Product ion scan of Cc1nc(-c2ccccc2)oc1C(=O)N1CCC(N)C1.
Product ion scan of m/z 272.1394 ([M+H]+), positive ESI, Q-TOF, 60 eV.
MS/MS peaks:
130.066 : 77; 105.034 : 3; 104.050 : 100; 89.039 : 12; 77.040 : 20
Collision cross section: 164.6
